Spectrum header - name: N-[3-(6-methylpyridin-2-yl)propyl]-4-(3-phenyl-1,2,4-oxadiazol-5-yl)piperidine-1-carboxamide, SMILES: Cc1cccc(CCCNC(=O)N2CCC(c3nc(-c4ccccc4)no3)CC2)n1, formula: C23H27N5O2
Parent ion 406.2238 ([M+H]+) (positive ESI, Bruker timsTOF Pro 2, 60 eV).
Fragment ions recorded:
{"mz": [77.039,92.050,106.066,134.098,145.041,177.103],
 "intensity": [2,3,13,100,7,18],
 "ion": ["C6H5+","C6H6N+","C7H8N+","C9H12N+","C8H5N2O+","C10H13N2O+"]}
